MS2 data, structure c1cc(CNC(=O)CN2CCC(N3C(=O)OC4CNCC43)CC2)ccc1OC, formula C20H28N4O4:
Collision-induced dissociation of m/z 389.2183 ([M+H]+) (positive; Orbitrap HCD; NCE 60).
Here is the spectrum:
44.049 0.04 "C2H6N+"; 68.049 0.14 "C4H6N+"; 91.054 0.03 "C7H7+"; 96.080 0.03 "C6H10N+"; 98.096 0.04 "C6H12N+"; 114.055 0.03 "C5H8NO2+"; 121.065 1.00 "C8H9O+"; 181.097 0.08 "C9H13N2O2+"
